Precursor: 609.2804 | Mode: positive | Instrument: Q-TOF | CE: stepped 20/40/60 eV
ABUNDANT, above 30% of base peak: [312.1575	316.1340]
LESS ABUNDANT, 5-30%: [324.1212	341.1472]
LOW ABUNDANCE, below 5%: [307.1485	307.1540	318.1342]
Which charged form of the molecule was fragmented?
[2M+Na]+
Empirical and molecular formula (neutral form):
C16H23NO2S
Degree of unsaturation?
6
